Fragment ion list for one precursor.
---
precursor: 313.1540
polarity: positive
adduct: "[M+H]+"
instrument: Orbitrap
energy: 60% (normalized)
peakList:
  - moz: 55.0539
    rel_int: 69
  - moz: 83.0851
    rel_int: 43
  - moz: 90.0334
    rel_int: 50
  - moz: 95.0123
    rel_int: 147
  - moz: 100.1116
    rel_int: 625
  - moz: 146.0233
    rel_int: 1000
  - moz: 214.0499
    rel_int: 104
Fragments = 214.0499 C12H8NO3+, 146.0233 C8H4NO2+, 100.1116 C6H14N+, 95.0123 C5H3O2+, 90.0334 C6H4N+, 83.0851 C6H11+, 55.0539 C4H7+
Formula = C18H20N2O3
Groups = amide; benzene ring; piperidine; furan
Smiles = CC1CCCN(C(=O)c2ccccc2NC(=O)c2ccco2)C1
